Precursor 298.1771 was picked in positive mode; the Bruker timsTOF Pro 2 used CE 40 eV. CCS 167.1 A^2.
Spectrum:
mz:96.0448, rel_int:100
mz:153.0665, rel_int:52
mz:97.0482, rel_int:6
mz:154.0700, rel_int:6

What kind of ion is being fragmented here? [M+H]+
Q: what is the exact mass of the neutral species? 297.1689
Suggest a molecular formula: C14H23N3O4
Detected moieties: methoxy; tertiary amine; pyrrolidine; pyrimidine
What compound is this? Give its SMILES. COCC1CC(OC)CN1Cc1cn(C)c(=O)n(C)c1=O
